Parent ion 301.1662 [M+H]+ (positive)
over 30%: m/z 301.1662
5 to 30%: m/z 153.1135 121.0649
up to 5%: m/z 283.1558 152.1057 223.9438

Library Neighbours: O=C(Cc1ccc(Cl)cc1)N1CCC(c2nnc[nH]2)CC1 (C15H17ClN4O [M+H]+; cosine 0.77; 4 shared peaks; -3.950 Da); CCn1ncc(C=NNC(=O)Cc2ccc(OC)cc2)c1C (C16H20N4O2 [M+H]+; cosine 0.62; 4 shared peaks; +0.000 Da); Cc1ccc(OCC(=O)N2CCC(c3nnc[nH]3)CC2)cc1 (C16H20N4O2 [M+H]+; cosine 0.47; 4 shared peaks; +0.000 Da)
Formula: C16H20N4O2
Neutral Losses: H2O (water) to 283.1558
Rdbe: 9
Smiles: COc1ccc(CC(=O)NCc2ccnc(N(C)C)n2)cc1
Instrument: Orbitrap ID-X
Collision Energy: 20% (normalized)
